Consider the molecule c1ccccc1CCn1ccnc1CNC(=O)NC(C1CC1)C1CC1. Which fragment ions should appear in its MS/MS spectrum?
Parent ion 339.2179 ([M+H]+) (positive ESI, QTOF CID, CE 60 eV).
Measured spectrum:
strong (>30%): 105.071 169.077 185.108
medium (5-30%): 67.055 77.039 79.055 81.045 91.055 103.055 115.055 117.070 156.069 170.083 183.092
weak (<5%): 95.086 129.070 143.073 144.081 157.076 168.080
